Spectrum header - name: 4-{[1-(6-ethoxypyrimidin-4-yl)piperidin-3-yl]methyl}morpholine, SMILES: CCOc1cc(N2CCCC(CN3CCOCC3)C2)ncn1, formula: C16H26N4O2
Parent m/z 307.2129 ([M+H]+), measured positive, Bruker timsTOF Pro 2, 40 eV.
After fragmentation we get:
strong (>30%): 100.0759 [C5H10NO+] 138.0667 [C6H8N3O+] 166.0982 [C8H12N3O+] 192.1138 [C10H14N3O+] 220.1451 [C12H18N3O+]
medium (5-30%): 123.0560 [C6H7N2O+] 124.0512 [C5H6N3O+] 165.1025 [C9H13N2O+] 307.2132 [C16H27N4O2+]
weak (<5%): 81.0699 [C6H9+] 95.0246 [C4H3N2O+] 98.0967 [C6H12N+] 148.0760 150.0664 [C7H8N3O+] 152.0819 [C7H10N3O+] 164.0829 [C8H10N3O+] 235.1437 279.1808 [C14H23N4O2+]
Collision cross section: 171.5
